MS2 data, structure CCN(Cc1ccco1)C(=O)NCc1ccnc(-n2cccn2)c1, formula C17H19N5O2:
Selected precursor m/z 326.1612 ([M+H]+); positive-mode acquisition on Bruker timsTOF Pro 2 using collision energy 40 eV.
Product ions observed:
large (30-100%): 81.034 [C5H5O+] / 201.078 [C10H9N4O+]
medium (5-30%): 117.057 / 131.073 / 133.041 [C7H5N2O+] / 159.079 / 173.081 [C9H9N4+]
small (0-5%): 126.092 [C7H12NO+] / 130.065 / 131.061 / 158.072 [C9H8N3+] / 174.089
CCS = 177.3
